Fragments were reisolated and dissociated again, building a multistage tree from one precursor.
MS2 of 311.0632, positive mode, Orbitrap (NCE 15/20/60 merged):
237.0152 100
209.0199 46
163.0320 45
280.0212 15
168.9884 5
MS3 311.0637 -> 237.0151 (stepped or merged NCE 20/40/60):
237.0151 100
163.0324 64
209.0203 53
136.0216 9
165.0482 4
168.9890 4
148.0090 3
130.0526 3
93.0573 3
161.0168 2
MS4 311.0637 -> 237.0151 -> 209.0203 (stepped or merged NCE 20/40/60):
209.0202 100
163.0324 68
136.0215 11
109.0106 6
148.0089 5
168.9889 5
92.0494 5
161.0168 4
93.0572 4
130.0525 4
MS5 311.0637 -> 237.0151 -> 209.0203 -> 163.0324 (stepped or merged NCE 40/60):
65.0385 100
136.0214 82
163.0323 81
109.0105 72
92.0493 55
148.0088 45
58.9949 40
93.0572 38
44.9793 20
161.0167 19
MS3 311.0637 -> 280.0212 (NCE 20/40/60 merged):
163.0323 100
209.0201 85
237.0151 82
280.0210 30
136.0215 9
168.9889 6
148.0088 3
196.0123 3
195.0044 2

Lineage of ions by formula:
C12H15N4O2S2+ -(C2H6N2O)-> C10H9N2OS2+ -(CO)-> C9H9N2S2+ -(CH2S)-> C8H7N2S+
C12H15N4O2S2+ -(CH5N)-> C11H10N3O2S2+
{"adduct": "[M+H]+", "formula": "C12H14N4O2S2", "name": "N-{[(5,6-dimethylthieno[2,3-d]pyrimidin-4-yl)sulfanyl]acetyl}-N'-methylurea", "smiles": "CNC(=O)NC(=O)CSc1ncnc2sc(C)c(C)c12"}
